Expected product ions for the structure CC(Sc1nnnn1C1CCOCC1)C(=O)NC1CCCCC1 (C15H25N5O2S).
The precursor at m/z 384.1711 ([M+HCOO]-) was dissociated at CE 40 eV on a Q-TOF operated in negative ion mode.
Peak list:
TALL:
185.050
MEDIUM:
184.080 125.072
Collision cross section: 188.5
